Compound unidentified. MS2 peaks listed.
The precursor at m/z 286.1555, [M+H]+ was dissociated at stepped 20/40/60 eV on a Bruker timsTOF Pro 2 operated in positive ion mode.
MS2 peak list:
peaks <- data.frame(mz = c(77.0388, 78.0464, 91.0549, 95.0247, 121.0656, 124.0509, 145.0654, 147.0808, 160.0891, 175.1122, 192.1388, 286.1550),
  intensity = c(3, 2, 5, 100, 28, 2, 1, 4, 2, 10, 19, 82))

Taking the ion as [M+H]+, the neutral mass is 286.1555 - 1.0073 = 285.1482 Da.
Of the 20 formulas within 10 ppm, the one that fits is C16H19N3O2 (+1.7 ppm, RDBE 9).
So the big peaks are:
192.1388 C12H18NO+, loss of C4H2N2O
175.1122 C12H15O+, loss of C4H5N3O
121.0656 C8H9O+, loss of C8H11N3O; methoxybenzyl
95.0247 C4H3N2O+, loss of C12H17NO
91.0549 C7H7+, loss of C9H13N3O2; benzyl/tropylium
Likely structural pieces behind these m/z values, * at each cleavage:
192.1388 *N1CCC(Cc2ccc(OC)cc2)C1
175.1122 *CCC(C*)Cc1ccc(OC)cc1
121.0656 *Cc1ccc(OC)cc1
95.0247 *C(=O)c1cc[nH]n1
ID: COc1ccc(CC2CCN(C(=O)c3cc[nH]n3)C2)cc1  FORMULA: C16H19N3O2
Heads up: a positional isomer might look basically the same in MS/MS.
